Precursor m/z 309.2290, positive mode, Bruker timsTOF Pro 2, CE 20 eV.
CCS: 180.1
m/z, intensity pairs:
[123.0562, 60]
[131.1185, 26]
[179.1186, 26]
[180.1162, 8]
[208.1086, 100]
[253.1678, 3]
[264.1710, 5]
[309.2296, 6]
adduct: [M+H]+
formula: C16H28N4O2
name: 2-[1-(1-tert-butyl-3,5-dimethyl-1H-pyrazol-4-yl)-N-ethylformamido]-N-ethylacetamide
smiles: CCNC(=O)CN(CC)C(=O)c1c(C)nn(C(C)(C)C)c1C
